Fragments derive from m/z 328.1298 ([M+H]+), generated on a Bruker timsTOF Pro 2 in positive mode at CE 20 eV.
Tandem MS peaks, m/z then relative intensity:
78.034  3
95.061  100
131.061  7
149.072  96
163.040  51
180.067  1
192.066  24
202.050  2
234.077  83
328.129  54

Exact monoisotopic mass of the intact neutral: 327.1219. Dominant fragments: 234.077 C12H12NO4+, 149.072 C8H9N2O+, 95.061 C5H7N2+. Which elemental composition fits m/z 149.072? C8H9N2O+. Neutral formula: C17H17N3O4. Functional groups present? ester, amide, methoxy, benzene ring, pyridine. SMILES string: COC(=O)c1cccc(C(=O)NCCC(=O)Nc2ccccn2)c1.
